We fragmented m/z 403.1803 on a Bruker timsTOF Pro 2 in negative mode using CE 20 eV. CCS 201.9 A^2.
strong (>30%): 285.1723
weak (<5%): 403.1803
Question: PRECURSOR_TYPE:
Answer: [M-H]-
Question: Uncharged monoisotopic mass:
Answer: 404.1882
Question: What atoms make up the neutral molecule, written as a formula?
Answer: C20H28N4O3S
Question: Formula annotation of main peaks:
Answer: 285.1723 C16H21N4O-
Question: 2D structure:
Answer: CCN(CC(=O)Nc1cc(C)nn1C1CCS(=O)(=O)C1)c1ccc(C)cc1C
